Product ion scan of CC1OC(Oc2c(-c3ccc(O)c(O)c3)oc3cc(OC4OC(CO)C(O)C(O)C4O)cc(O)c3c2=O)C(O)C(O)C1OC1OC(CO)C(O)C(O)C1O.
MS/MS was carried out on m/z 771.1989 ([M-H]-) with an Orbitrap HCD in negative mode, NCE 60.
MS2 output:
65.0030 | 0.02
107.0136 | 0.03
121.0292 | 0.03
149.9955 | 0.04
151.0034 | 0.24
163.0037 | 0.04
175.0032 | 0.04
178.9984 | 0.06
227.0340 | 0.02
243.0288 | 0.04
255.0290 | 0.06
271.0236 | 0.48
299.0181 | 0.76
300.0260 | 0.14
301.0340 | 1.00
